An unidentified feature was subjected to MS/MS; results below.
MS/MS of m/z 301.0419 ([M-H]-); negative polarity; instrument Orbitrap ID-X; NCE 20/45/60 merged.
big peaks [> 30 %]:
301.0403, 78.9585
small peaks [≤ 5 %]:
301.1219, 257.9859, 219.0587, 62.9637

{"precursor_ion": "C11H14N2O4PS-", "fragments": "78.9585 O3P-, 62.9637 O2P-", "formula": "C11H15N2O4PS", "rdbe": "6", "smiles": "CC(C)Cc1sc(N)nc1-c1ccc(P(=O)(O)O)o1"}
